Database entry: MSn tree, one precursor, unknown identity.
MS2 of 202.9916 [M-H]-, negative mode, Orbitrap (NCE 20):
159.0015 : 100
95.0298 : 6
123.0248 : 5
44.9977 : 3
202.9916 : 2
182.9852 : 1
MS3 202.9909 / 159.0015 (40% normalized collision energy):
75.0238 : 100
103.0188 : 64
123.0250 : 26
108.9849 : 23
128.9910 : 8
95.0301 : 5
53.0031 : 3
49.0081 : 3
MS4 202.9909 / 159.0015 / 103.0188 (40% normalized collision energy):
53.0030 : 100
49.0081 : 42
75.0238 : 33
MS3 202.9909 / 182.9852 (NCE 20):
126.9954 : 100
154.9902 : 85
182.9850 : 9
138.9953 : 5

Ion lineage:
C8H5ClFO3-, minus CO2 gives C7H5ClFO-, minus ClFH2 gives C7H3O-
C8H5ClFO3-, minus FH gives C8H4ClO3-
FORMULA	C8H6ClFO3
SMILES	O=C(O)C(O)c1ccc(Cl)cc1F
